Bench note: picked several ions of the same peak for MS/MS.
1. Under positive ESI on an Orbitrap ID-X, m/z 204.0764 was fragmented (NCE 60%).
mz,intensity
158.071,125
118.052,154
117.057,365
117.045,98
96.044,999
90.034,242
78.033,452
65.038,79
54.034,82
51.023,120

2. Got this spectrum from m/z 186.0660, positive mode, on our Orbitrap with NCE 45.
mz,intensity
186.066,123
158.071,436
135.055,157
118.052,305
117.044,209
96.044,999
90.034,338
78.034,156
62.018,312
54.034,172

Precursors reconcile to 203.0691 from 204.0764 as [M+H]+; 203.0693 from 186.0660 as [M+H-H2O]+.
1. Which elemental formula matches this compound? C10H9N3O2
2. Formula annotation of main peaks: from the [M+H-H2O]+ precursor, 158.071 C9H8N3+, 78.034 C5H4N+
3. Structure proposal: Cc1cc(C(=O)O)nn1-c1ccccn1
